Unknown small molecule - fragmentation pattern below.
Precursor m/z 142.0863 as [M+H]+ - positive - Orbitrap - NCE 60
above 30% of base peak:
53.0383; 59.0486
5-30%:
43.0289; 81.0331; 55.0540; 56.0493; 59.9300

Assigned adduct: [M+H]+. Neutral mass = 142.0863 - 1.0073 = 141.0790 Da.
Only C7H11NO2 fits within 5 ppm (+0.3 ppm, RDBE 3).
How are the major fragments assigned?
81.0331 C5H5O+, loss of C2H7NO
59.0486 C3H7O+, loss of C4H5NO
56.0493 C3H6N+, loss of C4H6O2
55.0540 C4H7+, loss of C3H5NO2
53.0383 C4H5+, loss of C3H7NO2
Here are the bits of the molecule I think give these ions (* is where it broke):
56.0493 *CCNC*
Annotated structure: Guvacoline (C7H11NO2), COC(=O)C1=CCCNC1
Molecule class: Alkaloids and derivatives
List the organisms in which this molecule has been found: Areca catechu
